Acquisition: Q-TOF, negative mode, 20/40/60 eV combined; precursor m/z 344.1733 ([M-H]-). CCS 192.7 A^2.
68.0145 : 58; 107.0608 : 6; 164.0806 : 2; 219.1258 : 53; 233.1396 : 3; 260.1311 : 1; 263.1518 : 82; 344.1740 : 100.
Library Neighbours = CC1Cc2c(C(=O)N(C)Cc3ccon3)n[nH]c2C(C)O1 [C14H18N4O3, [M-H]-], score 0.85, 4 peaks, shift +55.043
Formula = C17H23N5O3
Fragments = 263.1518 C13H19N4O2-, 233.1396 C12H17N4O-, 219.1258 C11H15N4O-, 107.0608 C6H7N2-, 68.0145 C3H2NO-
Groups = amide; tertiary amine; piperazine; pyrazole
Smiles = CC1Cc2c(C(=O)N3CCN(Cc4ccon4)CC3)n[nH]c2C(C)O1
